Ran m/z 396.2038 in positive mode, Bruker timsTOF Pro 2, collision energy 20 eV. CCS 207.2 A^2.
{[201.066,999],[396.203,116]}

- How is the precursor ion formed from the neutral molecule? [M+H]+
- Neutral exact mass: 395.1957
- State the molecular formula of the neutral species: C21H25N5O3
- Major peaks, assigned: 201.066 C11H9N2O2+
- Compute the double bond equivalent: 12
- Top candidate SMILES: CC(C)c1nc(C2CCN(C(=O)c3ccc4c(c3)[nH]c(=O)n4C3CC3)CC2)no1
